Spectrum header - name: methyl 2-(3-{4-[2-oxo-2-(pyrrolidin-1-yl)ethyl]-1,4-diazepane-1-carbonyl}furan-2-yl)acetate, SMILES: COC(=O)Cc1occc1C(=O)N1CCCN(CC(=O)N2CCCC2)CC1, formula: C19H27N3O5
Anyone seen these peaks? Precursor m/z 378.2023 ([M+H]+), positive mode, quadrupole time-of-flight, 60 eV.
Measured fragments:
139.040;100
109.029;75
162.056;17
236.093;12
111.045;8
135.008;5
113.108;4
81.035;4
Collision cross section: 185.3
